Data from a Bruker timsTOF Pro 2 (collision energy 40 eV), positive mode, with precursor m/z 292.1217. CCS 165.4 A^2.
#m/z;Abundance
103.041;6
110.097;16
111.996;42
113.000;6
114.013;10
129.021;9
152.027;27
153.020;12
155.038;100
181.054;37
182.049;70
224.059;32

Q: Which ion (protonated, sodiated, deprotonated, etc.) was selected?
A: [M+H-H2O]+
Q: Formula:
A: C15H20ClN3O2
Q: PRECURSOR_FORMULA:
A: C15H19ClN3O+
Q: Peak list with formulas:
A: 182.049 C8H9ClN3+, 155.038 C7H8ClN2+, 111.996 C5H3ClN+
Q: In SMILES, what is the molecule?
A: CC(O)(C(=O)N1CCN(c2ncccc2Cl)CC1)C1CC1
